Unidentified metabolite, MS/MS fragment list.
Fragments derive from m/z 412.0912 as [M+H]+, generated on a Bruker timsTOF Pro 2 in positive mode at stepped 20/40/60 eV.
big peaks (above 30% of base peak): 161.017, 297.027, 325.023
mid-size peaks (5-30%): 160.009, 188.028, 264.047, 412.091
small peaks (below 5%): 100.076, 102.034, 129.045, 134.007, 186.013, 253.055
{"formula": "C19H17N5O2S2", "smiles": "O=C(CSc1nc2ccccc2c2nc(-c3cccs3)nn12)N1CCOCC1"}
